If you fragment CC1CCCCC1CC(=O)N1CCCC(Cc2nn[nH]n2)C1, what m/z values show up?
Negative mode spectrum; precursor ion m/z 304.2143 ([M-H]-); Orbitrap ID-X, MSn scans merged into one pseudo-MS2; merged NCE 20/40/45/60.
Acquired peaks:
Dominant (over 30%) | 137.0972 [C9H13O-]	304.2145 [C16H26N5O-]	42.0095	166.1097 [C7H12N5-]
Intermediate (5 to 30%) | 135.0816 [C9H11O-]	107.0503 [C7H7O-]
Minor (up to 5%) | 133.0659 [C9H9O-]	80.0268 [C5H4O-]	41.0031 [C2HO-]
